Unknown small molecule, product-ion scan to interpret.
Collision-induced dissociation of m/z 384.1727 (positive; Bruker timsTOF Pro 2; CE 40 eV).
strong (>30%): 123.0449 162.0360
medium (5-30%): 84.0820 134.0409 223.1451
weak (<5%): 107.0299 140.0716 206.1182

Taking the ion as [M+H]+, the neutral mass is 384.1727 - 1.0073 = 383.1654 Da.
82 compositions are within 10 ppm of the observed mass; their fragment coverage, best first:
C18H23F2N3O4 -0.6 ppm, 100%
C21H22FN3O3 +2.4 ppm, 100%
C11H20F3N9O3 +3.4 ppm, 100%
Coverage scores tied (C21H22FN3O3, C18H23F2N3O4); formula set to C21H22FN3O3 (+2.4 ppm, RDBE 12).
Working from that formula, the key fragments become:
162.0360 C9H5FNO+, loss of C12H18N2O2
134.0409 C8H5FN+, loss of C13H18N2O3
84.0820 C5H10N+, loss of C16H13FN2O3; tetrahydropyridinium (piperidine type)
Substructure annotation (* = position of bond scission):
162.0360 *C(=O)c1c[nH]c2cc(F)ccc12
134.0409 *c1c[nH]c2cc(F)ccc12
84.0820 *C1CCN(*)CC1
Assigned: N-[1-(6-fluoro-1H-indole-3-carbonyl)piperidin-4-yl]-2,5-dimethylfuran-3-carboxamide / C21H22FN3O3 / Cc1cc(C(=O)NC2CCN(C(=O)c3c[nH]c4cc(F)ccc34)CC2)c(C)o1
